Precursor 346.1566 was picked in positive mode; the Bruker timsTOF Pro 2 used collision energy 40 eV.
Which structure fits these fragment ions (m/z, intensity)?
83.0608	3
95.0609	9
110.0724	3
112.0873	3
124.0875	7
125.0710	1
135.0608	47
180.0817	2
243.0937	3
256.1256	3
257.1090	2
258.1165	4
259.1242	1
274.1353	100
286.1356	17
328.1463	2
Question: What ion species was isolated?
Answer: [M+H]+
Question: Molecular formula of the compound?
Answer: C18H20FN3O3
Question: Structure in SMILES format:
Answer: Cc1nn(CCC(=O)O)c(C)c1NC(=O)C1CCc2cc(F)ccc21
